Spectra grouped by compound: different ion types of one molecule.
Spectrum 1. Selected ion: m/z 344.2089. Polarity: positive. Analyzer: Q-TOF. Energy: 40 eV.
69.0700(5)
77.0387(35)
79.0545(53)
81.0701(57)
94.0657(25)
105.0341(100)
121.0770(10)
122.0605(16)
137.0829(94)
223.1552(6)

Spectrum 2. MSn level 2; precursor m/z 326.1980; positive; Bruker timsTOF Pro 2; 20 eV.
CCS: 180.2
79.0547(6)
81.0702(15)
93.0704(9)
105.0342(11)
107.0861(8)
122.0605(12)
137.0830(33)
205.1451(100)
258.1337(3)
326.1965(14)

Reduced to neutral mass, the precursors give 343.2016 from 344.2089 as [M+H]+; 343.2013 from 326.1980 as [M+H-H2O]+.
FORMULA	C18H25N5O2
FRAGMENTS	from the [M+H-H2O]+ precursor, 205.1451 C11H17N4+, 137.0830 C6H9N4+, 122.0605 C7H8NO+, 105.0342 C7H5O+, 79.0547 C6H7+
SMILES	CC(C)(O)CCn1nnc(C2(NC(=O)c3ccccc3)CCCC2)n1
